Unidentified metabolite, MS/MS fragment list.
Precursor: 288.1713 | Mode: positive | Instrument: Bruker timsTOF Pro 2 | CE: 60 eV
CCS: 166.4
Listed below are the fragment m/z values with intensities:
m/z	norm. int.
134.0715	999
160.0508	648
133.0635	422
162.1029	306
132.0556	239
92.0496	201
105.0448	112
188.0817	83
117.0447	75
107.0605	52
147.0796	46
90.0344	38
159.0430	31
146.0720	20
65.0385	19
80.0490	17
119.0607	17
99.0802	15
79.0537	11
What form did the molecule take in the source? [M+H]+. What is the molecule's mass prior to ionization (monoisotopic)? 287.1634. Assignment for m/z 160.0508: C8H6N3O+. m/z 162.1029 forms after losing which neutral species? C7H10O2. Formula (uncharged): C16H21N3O2. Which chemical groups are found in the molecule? amide; benzene ring; imidazole. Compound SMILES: CCn1c(NC(=O)C2CCCOC2C)nc2ccccc21.
